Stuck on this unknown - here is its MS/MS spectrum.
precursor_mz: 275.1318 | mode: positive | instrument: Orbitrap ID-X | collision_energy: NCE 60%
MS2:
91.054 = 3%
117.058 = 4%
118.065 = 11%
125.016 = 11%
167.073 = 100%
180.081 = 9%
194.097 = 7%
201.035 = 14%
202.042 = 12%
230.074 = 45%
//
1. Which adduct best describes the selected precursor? [M+H]+
2. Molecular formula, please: C16H19ClN2
3. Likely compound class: Organoheterocyclic compounds > Pyridines and derivatives > Pheniramines
4. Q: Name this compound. Dexchlorpheniramine
5. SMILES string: CN(C)CCC(c1ccc(Cl)cc1)c1ccccn1
